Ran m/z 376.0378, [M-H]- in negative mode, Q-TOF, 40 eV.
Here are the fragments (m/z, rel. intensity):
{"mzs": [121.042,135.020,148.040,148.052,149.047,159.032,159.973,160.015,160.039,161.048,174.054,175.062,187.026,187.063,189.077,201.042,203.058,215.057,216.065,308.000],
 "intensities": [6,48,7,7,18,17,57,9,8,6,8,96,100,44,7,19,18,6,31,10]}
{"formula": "C16H13Cl2N5O2", "precursor_ion": "C16H12Cl2N5O2-", "fragments": "203.058 C9H7N4O2-, 201.042 C9H5N4O2-, 187.063 C9H7N4O-, 187.026 C8H3N4O2-, 175.062 C8H7N4O-, 159.973 C6H4Cl2N-, 159.032 C7H3N4O-, 149.047 C6H5N4O-", "smiles": "Cc1noc2ncnc(NC3CCN(c4ccc(Cl)c(Cl)c4)C3=O)c12"}
